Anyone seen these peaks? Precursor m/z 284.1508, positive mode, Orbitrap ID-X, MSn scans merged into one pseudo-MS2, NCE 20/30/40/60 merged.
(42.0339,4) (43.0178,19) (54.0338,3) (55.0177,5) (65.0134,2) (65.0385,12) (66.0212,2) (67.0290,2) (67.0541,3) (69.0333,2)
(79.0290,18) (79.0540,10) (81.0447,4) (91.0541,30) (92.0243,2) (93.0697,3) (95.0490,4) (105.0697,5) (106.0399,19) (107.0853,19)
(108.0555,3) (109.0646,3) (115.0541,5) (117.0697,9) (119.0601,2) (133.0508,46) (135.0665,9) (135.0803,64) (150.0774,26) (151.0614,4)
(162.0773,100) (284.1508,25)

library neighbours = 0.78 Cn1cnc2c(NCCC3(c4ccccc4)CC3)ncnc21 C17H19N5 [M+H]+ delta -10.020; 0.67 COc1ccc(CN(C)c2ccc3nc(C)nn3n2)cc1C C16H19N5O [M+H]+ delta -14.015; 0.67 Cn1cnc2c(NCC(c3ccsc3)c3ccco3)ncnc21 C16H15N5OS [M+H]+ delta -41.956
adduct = [M+H-H2O]+
neutral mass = 301.1539
candidate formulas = C15H19N5O2 (+0.7 ppm), C10H22F3N5S (-2.4 ppm), C9H25Cl2N7 (-2.5 ppm), C12H23ClF3N3 (+2.7 ppm); 10 CHNOPSFCl formulas within 5 ppm
formula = C15H19N5O2
rdbe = 9
smiles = Cc1cc(C(O)CCNc2ncnc3c2ncn3C)c(C)o1
